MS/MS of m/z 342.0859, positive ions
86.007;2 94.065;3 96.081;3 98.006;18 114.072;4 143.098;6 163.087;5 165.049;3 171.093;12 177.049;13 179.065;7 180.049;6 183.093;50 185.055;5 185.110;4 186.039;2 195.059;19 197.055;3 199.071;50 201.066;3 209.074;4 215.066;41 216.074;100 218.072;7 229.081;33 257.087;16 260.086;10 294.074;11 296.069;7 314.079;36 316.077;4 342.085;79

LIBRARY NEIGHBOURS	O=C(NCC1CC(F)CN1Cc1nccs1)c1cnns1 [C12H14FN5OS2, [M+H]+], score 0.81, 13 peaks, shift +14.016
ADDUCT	[M+H]+
CANDIDATE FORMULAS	C11H17ClFN3O6 (-1.1 ppm), C14H12N7O2P (-1.1 ppm), C13H16FN5OS2 (+1.7 ppm), C8H11F4N9S (-2.4 ppm), C13H16F4NO3P (-5.2 ppm); 90 CHNOPSFCl formulas within 10 ppm
FORMULA	C13H16FN5OS2
PRECURSOR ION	C13H17FN5OS2+
FRAGMENTS	257.087 C10H14FN4OS+, 215.066 C9H12FN2OS+, 199.071 C9H12FN2S+, 195.059 C9H11N2OS+, 98.006 C4H4NS+
SMILES	CN(CC1CC(F)CN1Cc1nccs1)C(=O)c1cnns1
INSTRUMENT	Bruker timsTOF Pro 2
COLLISION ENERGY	20 eV
CCS	170.9
